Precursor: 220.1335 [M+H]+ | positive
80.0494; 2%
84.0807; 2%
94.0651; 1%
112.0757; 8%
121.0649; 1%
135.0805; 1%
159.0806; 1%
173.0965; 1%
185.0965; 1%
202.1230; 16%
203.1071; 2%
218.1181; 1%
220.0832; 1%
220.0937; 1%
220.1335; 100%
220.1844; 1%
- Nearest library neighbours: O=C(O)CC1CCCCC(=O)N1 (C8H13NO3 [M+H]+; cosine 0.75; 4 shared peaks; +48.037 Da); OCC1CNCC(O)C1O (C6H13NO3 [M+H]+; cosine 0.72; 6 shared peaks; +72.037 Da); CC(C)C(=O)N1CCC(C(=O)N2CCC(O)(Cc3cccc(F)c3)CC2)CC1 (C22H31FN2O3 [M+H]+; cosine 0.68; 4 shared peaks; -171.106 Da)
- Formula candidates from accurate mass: C13H17NO2 (+1.3 ppm), C6H17N7S (-1.8 ppm), C10H18FNO3 (-3.9 ppm)
- what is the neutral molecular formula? C13H17NO2
- Assign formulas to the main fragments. 202.1230 C13H16NO+; 112.0757 C6H10NO+
- What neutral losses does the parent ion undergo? H2O (water) to 202.1230
- Structure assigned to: (4-methoxyphenyl)(piperidin-4-yl)methanone
- Connectivity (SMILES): COc1ccc(C(=O)C2CCNCC2)cc1
- Which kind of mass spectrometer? Orbitrap ID-X
- Which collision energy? 20% (normalized)
